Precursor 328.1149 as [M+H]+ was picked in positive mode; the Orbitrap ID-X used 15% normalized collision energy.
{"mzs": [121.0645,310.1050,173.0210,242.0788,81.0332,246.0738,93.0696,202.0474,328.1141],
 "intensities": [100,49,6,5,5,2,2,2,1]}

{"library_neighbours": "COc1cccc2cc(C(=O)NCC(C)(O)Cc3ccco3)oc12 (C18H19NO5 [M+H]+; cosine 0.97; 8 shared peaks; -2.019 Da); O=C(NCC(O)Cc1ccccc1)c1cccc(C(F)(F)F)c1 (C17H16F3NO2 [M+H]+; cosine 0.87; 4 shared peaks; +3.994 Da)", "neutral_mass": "327.1082", "formula": "C16H16F3NO3", "fragments": "310.1050 C16H15F3NO2+; 242.0788 C12H11F3NO+; 173.0210 C8H4F3O+; 121.0645 C8H9O+; 81.0332 C5H5O+", "smiles": "CC(O)(CNC(=O)c1ccccc1C(F)(F)F)Cc1ccco1"}
